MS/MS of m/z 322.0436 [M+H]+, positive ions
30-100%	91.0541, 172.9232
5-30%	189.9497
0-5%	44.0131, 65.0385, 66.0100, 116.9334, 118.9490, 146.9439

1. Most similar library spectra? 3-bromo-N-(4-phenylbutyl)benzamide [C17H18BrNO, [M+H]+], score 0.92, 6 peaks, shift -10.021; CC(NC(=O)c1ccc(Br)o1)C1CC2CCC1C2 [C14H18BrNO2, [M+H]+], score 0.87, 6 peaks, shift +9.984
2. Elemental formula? C15H16BrNO2
3. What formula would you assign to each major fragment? 189.9497 C5H5BrNO2+, 172.9232 C5H2BrO2+, 91.0541 C7H7+
4. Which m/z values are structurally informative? 91.0541 = benzyl/tropylium
5. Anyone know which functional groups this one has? amide; benzene ring; furan; aryl bromide
6. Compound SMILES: CC(CCc1ccccc1)NC(=O)c1ccc(Br)o1
7. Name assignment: 5-bromo-N-(4-phenylbutan-2-yl)furan-2-carboxamide
8. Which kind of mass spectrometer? Orbitrap ID-X
9. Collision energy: 60% (normalized)
